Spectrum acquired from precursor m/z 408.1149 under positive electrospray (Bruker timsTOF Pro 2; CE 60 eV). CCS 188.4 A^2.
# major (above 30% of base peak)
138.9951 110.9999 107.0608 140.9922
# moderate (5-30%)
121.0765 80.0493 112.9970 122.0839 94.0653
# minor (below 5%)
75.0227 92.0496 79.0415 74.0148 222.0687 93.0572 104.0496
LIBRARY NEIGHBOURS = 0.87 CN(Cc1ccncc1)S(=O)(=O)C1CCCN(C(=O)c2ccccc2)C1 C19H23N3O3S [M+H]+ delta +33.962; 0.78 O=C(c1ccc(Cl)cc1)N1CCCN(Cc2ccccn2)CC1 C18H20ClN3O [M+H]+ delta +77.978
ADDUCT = [M+H]+
NEUTRAL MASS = 407.1070
CANDIDATE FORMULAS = C19H22ClN3O3S (+1.4 ppm), C19H25Cl2F2NS (+5.8 ppm), C17H21ClF3N3OS (+7.4 ppm); 177 CHNOPSFCl formulas within 10 ppm
FORMULA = C19H22ClN3O3S
GROUPS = amide; sulfonamide; benzene ring; pyridine; piperidine; aryl chloride
SMILES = CN(Cc1ccncc1)S(=O)(=O)C1CCCN(C(=O)c2cccc(Cl)c2)C1
NAME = 1-(3-chlorobenzoyl)-N-methyl-N-[(pyridin-4-yl)methyl]piperidine-3-sulfonamide
